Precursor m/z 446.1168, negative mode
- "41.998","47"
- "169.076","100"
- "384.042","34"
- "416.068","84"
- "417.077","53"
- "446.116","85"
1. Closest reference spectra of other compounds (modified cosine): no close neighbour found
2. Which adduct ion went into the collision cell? [M-H]-
3. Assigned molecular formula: C24H21N3O4S
4. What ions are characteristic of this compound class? 41.998 = cyanate
5. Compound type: Benzenoids / Naphthalenes
6. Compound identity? METHYL 5-{1H,4H,5H-BENZO[G]INDAZOLE-3-AMIDO}-3-ETHOXY-1-BENZOTHIOPHENE-2-CARBOXYLATE
7. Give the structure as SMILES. CCOc1c(C(=O)OC)sc2ccc(NC(=O)c3[nH]nc4c3CCc3ccccc3-4)cc12
8. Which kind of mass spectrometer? Orbitrap ID-X
9. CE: NCE 30%
